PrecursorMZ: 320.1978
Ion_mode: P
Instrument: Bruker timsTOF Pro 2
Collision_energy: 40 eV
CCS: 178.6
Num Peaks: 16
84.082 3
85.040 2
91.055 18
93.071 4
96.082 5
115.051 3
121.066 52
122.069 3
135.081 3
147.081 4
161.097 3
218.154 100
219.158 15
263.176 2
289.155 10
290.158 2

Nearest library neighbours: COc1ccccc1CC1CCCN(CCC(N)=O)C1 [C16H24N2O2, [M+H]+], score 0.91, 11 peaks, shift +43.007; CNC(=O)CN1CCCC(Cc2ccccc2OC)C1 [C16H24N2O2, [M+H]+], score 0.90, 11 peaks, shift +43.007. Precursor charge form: [M+H]+. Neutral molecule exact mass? 319.1896. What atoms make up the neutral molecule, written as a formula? C17H25N3O3. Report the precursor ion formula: C17H26N3O3+. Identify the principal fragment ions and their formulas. 218.154 C14H20NO+; 121.066 C8H9O+; 91.055 C7H7+. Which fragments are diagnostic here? 91.055 = benzyl/tropylium; 84.082 = tetrahydropyridinium (piperidine type). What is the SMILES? C1CCC(Cc2ccccc2OC)CN1CC(=O)NC(=O)NC.
